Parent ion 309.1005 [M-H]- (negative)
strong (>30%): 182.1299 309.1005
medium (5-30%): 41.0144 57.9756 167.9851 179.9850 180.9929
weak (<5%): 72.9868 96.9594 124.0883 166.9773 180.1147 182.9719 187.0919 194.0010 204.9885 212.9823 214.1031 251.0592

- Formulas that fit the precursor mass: C10H20Cl2N6O (+0.7 ppm), C11H17F3N4OS (+0.8 ppm), C14H11FN8 (-4.2 ppm), C16H14F4N2 (-4.9 ppm); 23 CHNOPSFCl formulas within 5 ppm
- Anyone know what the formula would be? C11H17F3N4OS
- Translate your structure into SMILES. CC1(C)CN(CCNc2nc(C(F)(F)F)ns2)CCO1
- MS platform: Orbitrap ID-X
- Energy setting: NCE 45
